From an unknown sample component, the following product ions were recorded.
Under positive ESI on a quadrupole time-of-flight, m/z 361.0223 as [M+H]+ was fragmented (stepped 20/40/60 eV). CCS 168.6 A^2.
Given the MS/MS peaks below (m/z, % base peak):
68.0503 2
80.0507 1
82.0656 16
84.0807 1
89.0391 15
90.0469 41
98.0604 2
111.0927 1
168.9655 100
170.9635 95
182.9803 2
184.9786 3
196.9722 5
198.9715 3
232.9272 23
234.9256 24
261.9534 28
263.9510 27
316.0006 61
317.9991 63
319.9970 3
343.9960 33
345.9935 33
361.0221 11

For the [M+H]+ case the neutral comes to 361.0223 - 1.0073 = 360.0150 Da.
Elemental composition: C13H17BrN2O3S, +1.9 ppm, RDBE 6.
Identify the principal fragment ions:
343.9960 C13H15BrNO3S+, loss of ammonia (H3N)
316.0006 C12H15BrNO2S+, loss of formamide (or NH3 + CO) (CH3NO)
261.9534 C8H9BrNO2S+, loss of C5H9NO
232.9272 C7H6BrO2S+, loss of C6H12N2O
168.9655 C7H6Br+, loss of C6H12N2O3S
90.0469 C7H6+, loss of C6H12BrN2O3S
89.0391 C7H5+, loss of C6H13BrN2O3S
82.0656 C5H8N+, loss of C8H10BrNO3S
Conclusion: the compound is Cc1ccc(Br)cc1S(=O)(=O)N1CCC(C(N)=O)CC1, formula C13H17BrN2O3S.
